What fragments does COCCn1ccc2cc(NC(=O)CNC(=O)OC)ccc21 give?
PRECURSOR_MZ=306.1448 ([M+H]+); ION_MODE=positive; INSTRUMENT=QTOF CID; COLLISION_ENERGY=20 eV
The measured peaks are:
S [above 30% of base peak]: 191.119 [C11H15N2O+]
M [5-30%]: 88.039 [C3H6NO2+],201.103 [C12H13N2O+],274.119 [C14H16N3O3+]
W [below 5%]: 116.034 [C4H6NO3+],203.119 [C12H15N2O+],306.146 [C15H20N3O4+]
